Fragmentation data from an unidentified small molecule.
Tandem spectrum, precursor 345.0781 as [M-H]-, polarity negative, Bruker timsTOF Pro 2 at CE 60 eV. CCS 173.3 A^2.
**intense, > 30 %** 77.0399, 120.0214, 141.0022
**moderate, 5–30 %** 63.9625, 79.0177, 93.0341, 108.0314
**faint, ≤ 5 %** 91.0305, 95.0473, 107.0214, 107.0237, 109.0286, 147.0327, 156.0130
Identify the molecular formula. C14H14N6O3S. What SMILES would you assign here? O=S(=O)(c1ccccc1)N1CCCC1c1nc(-c2c[nH]nn2)no1. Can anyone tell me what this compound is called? 5-[(2R)-1-(benzenesulfonyl)pyrrolidin-2-yl]-3-(1H-1,2,3-triazol-4-yl)-1,2,4-oxadiazole.
